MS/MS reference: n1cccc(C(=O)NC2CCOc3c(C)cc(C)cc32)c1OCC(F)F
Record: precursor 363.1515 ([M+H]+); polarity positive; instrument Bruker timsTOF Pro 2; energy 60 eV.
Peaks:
strong (>30%): 105.0701 133.1014 146.0726 161.0963
medium (5-30%): 91.0543 115.0543 117.0701 118.0776 119.0853 128.0619 131.0858 143.0857
CCS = 181.2
